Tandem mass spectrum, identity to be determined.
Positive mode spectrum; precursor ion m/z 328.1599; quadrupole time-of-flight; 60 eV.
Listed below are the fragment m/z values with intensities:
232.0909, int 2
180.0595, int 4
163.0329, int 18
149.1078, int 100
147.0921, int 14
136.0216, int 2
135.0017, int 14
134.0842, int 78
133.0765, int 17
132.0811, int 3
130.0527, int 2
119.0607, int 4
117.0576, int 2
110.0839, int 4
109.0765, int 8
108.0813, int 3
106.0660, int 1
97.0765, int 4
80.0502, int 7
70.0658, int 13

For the [M+H]+ case the neutral comes to 328.1599 - 1.0073 = 327.1526 Da.
Mass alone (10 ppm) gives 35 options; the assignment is C17H21N5S, error +2.6 ppm, RDBE 10.
Formulas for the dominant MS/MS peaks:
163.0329 C8H7N2S+, loss of C9H15N3
149.1078 C9H13N2+, loss of C8H9N3S
147.0921 C9H11N2+, loss of C8H11N3S
135.0017 C6H3N2S+, loss of C11H19N3
134.0842 C8H10N2+, loss of C9H12N3S
133.0765 C8H9N2+, loss of C9H13N3S
109.0765 C6H9N2+, loss of C11H13N3S
80.0502 C5H6N+, loss of C12H16N4S
70.0658 C4H8N+, loss of C13H14N4S; pyrrolinium (proline/pyrrolidine immonium)
For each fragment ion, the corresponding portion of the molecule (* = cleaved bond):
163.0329 *c1nc(CC)nc2sccc12
149.1078 *CCCC(*)c1nc(C)c(C)[nH]1
147.0921 *CCCC(*)c1nc(C)c(C)[nH]1
135.0017 *c1nc(*)c2ccsc2n1
Everything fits 2-(1-{2-ethylthieno[2,3-d]pyrimidin-4-yl}pyrrolidin-2-yl)-4,5-dimethyl-1H-imidazole, C17H21N5S, SMILES CCc1nc(N2CCCC2c2nc(C)c(C)[nH]2)c2ccsc2n1.
